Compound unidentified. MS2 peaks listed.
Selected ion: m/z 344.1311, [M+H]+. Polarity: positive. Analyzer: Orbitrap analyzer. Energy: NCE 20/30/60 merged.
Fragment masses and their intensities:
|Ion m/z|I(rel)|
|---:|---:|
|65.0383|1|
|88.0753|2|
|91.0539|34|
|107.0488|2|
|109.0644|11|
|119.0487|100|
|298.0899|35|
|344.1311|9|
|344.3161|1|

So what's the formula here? C19H21NO3S
Degrees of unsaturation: 10
In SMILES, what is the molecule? c1(C)cccc(C(=O)Nc2sc3c(c2C(=O)OCC)CCCC3)c1
Which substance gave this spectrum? ethyl 2-[(3-methylbenzoyl)amino]-4,5,6,7-tetrahydro-1-benzothiophene-3-carboxylate
